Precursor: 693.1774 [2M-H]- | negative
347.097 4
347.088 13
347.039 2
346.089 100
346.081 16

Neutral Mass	347.0940
Formula	C16H17N3O4S
Precursor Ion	C32H33N6O8S2-
Instrument	Bruker timsTOF Pro 2
Collision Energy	20 eV
